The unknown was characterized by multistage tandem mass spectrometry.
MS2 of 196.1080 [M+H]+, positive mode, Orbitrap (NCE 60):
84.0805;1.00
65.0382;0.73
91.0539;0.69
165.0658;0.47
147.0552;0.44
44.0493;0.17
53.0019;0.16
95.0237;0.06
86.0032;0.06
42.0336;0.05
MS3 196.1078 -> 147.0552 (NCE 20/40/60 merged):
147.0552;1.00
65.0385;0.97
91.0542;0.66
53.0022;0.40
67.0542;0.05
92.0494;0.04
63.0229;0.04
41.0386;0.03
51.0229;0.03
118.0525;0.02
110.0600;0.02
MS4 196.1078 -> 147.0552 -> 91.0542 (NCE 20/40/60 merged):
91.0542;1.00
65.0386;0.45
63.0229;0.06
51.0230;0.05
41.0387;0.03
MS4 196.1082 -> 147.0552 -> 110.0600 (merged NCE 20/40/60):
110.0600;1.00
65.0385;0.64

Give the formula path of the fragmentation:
C9H14N3O2+ -(CH7NO)-> C8H7N2O+ -(CN2O)-> C7H7+
Give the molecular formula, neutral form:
C9H13N3O2
Elucidated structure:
CN1CCCC1c1cc(C(=O)O)n[nH]1
Substance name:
5-(1-methylpyrrolidin-2-yl)-1H-pyrazole-3-carboxylic acid
